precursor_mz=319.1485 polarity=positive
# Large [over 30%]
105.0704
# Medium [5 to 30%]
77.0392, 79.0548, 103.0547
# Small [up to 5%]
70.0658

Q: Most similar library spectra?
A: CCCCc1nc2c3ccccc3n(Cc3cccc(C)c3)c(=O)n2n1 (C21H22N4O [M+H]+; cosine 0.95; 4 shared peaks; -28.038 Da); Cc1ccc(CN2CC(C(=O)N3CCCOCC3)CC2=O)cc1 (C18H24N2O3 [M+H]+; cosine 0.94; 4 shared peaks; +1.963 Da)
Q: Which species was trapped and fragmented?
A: [M+H]+
Q: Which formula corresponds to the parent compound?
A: C17H22N2O2S
Q: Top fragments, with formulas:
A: 105.0704 C8H9+, 103.0547 C8H7+, 79.0548 C6H7+, 77.0392 C6H5+
Q: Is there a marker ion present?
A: 77.0392 = phenyl
Q: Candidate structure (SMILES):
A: Cc1ccc(CSCC(=O)NC2CCN(C3CC3)C2=O)cc1
Q: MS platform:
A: Bruker timsTOF Pro 2
Q: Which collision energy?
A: 60 eV
Q: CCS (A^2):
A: 167.5
